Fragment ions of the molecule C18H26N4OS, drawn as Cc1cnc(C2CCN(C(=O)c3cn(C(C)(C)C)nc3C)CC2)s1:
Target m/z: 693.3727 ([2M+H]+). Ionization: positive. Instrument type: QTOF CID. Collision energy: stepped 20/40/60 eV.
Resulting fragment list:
m/e | 109.040 | 165.103 | 183.095 | 209.075 | 291.127 | 347.191
Int. | 33 | 58 | 4 | 8 | 7 | 100
ion | C5H5N2O+ | C9H13N2O+ | C9H15N2S+ | C10H13N2OS+ | C14H19N4OS+ | C18H27N4OS+
